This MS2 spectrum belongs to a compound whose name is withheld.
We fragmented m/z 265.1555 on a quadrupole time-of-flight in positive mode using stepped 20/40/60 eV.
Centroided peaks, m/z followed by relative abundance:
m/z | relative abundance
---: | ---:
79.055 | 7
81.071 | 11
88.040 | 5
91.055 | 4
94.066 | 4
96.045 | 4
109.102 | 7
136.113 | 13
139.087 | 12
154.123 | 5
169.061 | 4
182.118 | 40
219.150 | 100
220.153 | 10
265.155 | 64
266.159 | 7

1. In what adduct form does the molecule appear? [M+H]+
2. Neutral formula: C14H20N2O3
3. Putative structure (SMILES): Cc1cc(CN2C(C(=O)O)CC3CCCCC32)no1
